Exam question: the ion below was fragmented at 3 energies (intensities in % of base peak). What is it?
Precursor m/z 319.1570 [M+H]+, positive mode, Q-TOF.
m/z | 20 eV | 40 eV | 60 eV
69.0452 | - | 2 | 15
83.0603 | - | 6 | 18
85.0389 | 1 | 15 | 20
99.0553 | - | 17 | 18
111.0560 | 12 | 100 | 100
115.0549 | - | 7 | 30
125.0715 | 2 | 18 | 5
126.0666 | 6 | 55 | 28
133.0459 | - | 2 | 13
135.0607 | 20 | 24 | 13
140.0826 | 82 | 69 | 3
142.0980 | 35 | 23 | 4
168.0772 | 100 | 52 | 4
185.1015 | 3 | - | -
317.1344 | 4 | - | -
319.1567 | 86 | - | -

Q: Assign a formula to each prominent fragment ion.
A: 168.0772 C7H10N3O2+; 142.0980 C6H12N3O+; 135.0607 C9H8F+; 133.0459 C9H6F+; 126.0666 C5H8N3O+; 99.0553 C4H7N2O+; 85.0389 C3H5N2O+; 83.0603 C4H7N2+
Q: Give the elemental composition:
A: C16H19FN4O2
Q: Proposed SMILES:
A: O=C(NC1CC1c1ccc(F)cc1)N1CCN2C(=O)NCC2C1
Q: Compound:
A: N-[(1R,2S)-2-(4-fluorophenyl)cyclopropyl]-3-oxo-octahydroimidazo[1,5-a]pyrazine-7-carboxamide
